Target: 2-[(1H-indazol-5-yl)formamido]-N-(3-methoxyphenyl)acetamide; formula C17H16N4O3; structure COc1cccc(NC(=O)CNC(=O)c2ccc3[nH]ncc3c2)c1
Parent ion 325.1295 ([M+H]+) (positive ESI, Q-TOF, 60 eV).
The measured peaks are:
strong (>30%): 117.046 145.041 90.035 118.053
medium (5-30%): 131.061 77.039 124.077 174.064 91.043 92.050 104.050 103.055 93.057
weak (<5%): 94.066 63.023 65.039
CCS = 197.2
